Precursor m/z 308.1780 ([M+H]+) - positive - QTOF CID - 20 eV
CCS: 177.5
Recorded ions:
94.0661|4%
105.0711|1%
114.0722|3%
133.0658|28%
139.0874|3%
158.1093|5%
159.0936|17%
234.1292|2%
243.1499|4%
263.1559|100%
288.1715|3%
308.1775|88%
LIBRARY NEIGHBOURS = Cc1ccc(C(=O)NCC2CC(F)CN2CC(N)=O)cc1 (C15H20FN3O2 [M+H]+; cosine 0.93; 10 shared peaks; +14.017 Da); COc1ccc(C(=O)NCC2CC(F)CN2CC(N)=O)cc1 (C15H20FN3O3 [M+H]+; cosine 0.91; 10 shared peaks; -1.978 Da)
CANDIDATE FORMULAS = C16H22FN3O2 (+3.6 ppm), C11H22F5N3O (+7.9 ppm), C21H22FN (-9.5 ppm); 19 CHNOPSFCl formulas within 10 ppm
FORMULA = C16H22FN3O2
GROUPS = amide; tertiary amine; benzene ring; pyrrolidine
SMILES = Cc1cc(C)cc(C(=O)NCC2CC(F)CN2CC(N)=O)c1
